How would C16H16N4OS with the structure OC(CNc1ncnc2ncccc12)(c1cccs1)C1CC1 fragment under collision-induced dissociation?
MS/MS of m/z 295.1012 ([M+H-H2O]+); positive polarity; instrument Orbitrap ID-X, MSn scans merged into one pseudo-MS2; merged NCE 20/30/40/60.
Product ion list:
**m [5-30%]** 278.0751	195.0790	134.0181	120.0554
**s [>30%]** 295.1015	268.0905	228.0592	149.0420	147.0666	115.0540
